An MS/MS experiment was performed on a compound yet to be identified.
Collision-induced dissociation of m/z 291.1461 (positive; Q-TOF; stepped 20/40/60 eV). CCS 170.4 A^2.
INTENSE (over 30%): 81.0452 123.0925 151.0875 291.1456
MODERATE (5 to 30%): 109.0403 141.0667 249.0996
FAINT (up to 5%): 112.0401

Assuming [M+H]+, what neutral mass results? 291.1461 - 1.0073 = 290.1388 Da.
Tolerance 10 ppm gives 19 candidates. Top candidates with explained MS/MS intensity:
C11H19FN4O4 -0.7 ppm, 96%
C12H23N2O4P -2.5 ppm, 96%
C14H18N4O3 +3.2 ppm, 100%
C8H19N8O2P +6.8 ppm, 96%
Selected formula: C14H18N4O3 (error +3.2 ppm, RDBE 8).
Formulas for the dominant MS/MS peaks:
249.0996 C11H13N4O3+, loss of propene (C3H6)
151.0875 C8H11N2O+, loss of C6H8N2O2
141.0667 C6H9N2O2+, loss of C8H10N2O
123.0925 C7H11N2+, loss of C7H8N2O3
112.0401 C5H6NO2+, loss of C9H13N3O
109.0403 C5H5N2O+, loss of C9H14N2O2
81.0452 C4H5N2+, loss of C10H14N2O3
Parts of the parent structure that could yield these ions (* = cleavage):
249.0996 *n1ccc(CC(=O)N2CC3C(=O)NC(=O)C3C2)n1
151.0875 *C(=O)Cc1ccn(C(C)C)n1
141.0667 *N1CC2C(=O)NC(=O)C2C1
123.0925 *Cc1ccn(C(C)C)n1
Everything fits (3aR,6aS)-5-{2-[1-(propan-2-yl)-1H-pyrazol-3-yl]acetyl}-octahydropyrrolo[3,4-c]pyrrole-1,3-dione, C14H18N4O3, SMILES CC(C)n1ccc(CC(=O)N2CC3C(=O)NC(=O)C3C2)n1.
Any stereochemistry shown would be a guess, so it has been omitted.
